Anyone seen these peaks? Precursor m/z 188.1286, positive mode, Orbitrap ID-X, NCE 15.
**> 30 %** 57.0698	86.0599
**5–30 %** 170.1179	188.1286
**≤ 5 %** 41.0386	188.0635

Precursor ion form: [M+H]+
Which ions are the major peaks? 170.1179 C9H16NO2+; 86.0599 C4H8NO+; 57.0698 C4H9+
Note: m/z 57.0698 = C4H9+
List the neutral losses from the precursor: H2O (water) to 170.1179
Q: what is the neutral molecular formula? C9H17NO3
What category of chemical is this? Carboxylic acids and derivatives / Amino acids, peptides, and analogues
Please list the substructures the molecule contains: carboxylic acid; amide
Predicted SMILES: CC(C)(C)C(=O)NCCCC(=O)O
Compound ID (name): Pivagabine
